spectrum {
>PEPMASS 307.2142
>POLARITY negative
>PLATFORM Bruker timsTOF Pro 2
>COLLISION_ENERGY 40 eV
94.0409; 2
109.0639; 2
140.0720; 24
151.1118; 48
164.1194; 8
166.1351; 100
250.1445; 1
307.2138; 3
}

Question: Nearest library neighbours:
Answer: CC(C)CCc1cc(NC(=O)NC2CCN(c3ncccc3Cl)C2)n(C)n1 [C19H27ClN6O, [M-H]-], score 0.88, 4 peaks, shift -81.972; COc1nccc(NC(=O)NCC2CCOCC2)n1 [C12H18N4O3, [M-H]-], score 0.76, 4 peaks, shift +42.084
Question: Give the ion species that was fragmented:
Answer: [M-H]-
Question: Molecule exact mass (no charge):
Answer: 308.2212
Question: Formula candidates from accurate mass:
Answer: C16H28N4O2 (+0.8 ppm), C13H29FN4O3 (-2.9 ppm), C15H33ClN2O2 (-5.1 ppm), C15H32O6 (+5.2 ppm), C9H25FN10O (+5.8 ppm); 11 CHNOPSFCl formulas within 10 ppm
Question: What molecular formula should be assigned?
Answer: C16H28N4O2
Question: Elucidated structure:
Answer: Cn1nc(CC(C)(C)C)cc1NC(=O)CNC(=O)C(C)(C)C
